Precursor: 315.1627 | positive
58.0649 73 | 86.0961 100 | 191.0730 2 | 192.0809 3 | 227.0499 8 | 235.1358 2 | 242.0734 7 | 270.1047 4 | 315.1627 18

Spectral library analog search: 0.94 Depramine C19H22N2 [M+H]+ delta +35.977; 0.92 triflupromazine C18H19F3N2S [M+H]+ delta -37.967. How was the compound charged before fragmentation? [M+H]+. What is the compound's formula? C19H23ClN2. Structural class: Organoheterocyclic compounds > Benzazepines > Dibenzazepines. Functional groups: tertiary amine; aniline nitrogen; benzene ring; aryl chloride. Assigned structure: CN(C)CCCN1c2ccccc2CCc2ccc(Cl)cc21. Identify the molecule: clomipramine. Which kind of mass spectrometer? Orbitrap ID-X, MSn scans merged into one pseudo-MS2. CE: merged NCE 20/30/40/60.
